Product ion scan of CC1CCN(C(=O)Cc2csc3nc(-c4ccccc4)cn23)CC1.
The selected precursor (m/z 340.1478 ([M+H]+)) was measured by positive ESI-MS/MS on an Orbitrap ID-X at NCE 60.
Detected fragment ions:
55.0541:4[C4H7+] 100.1118:3[C6H14N+] 117.0570:5 136.1119:12 165.1147:3 169.0759:5 175.0323:13 186.0370:2 213.0481:15[C12H9N2S+] 214.0558:24[C12H10N2S+] 215.0633:2[C12H11N2S+] 241.0428:100[C13H9N2OS+] 340.1474:3[C19H22N3OS+]
